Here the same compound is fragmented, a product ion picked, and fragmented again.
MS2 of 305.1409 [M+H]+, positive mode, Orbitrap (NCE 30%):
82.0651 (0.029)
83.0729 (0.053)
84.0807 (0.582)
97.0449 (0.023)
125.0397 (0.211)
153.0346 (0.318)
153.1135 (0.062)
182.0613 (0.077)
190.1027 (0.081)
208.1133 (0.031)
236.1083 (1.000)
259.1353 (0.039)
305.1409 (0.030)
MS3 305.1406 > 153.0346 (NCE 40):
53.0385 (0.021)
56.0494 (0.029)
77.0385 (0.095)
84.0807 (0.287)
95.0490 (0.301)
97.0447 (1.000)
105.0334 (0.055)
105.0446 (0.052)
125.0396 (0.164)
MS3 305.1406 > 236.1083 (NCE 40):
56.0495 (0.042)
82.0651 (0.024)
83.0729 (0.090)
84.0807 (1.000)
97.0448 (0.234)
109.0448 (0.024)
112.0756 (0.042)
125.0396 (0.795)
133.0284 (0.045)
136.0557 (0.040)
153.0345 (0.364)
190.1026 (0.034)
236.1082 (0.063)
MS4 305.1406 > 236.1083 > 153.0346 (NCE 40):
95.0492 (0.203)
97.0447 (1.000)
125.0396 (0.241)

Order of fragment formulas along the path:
C15H18FN4O2+ -(C7H12N4)-> C8H6FO2+
C15H18FN4O2+ -(C2H3N3)-> C13H15FNO2+ -(C5H9N)-> C8H6FO2+
1. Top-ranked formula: C15H17FN4O2
2. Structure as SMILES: OC(=O)C(c1ccccc1F)N1CCCC(n2cncn2)C1
3. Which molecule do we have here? 2-(2-fluorophenyl)-2-[3-(1H-1,2,4-triazol-1-yl)piperidin-1-yl]acetic acid
